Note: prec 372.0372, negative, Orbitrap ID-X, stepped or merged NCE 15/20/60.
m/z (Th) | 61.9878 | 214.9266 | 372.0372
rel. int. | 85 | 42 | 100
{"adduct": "[M+Cl]-", "formula": "C16H20BrNO2", "precursor_ion": "C16H20BrClNO2-", "groups": "amide; benzene ring; aryl bromide", "smiles": "O=C(Cc1ccc(Br)cc1)NC1CCC12CCOCC2"}
